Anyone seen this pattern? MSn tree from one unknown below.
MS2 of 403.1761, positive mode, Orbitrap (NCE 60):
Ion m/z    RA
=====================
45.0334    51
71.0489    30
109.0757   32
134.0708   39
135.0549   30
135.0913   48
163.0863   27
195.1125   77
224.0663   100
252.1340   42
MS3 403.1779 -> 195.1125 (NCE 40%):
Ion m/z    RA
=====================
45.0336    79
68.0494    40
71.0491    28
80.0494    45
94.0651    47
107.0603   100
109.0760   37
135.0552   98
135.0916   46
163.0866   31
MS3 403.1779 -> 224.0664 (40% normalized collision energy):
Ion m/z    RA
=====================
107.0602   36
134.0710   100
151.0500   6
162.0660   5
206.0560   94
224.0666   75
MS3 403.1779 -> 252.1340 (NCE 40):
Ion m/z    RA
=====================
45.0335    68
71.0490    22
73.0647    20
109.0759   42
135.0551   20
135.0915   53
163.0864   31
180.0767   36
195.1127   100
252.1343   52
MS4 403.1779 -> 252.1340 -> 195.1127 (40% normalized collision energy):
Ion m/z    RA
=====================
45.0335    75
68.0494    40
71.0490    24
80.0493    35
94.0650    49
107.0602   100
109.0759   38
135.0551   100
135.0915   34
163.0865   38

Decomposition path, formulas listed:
C20H24FN4O4+ -(C8H6FNO)-> C12H18N3O3+ -(C2H3NO)-> C10H15N2O2+
1. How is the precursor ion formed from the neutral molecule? [M+H]+
2. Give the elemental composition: C20H23FN4O4
3. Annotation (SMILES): c1(F)cc(NC(=O)c2cc3c(=O)n(C)c(=O)n(C)c3n2CCCOC)ccc1C
